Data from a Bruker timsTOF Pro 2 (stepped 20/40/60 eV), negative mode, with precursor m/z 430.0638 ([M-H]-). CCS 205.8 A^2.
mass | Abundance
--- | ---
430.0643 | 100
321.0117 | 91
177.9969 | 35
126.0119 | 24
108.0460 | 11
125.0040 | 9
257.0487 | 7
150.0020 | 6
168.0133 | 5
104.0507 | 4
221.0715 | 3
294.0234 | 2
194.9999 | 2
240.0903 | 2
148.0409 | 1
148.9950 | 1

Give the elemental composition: C20H18ClN3O4S
Candidate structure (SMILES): Cc1ccc(NC(=O)c2cc(C3CC3)on2)cc1S(=O)(=O)Nc1ccccc1Cl
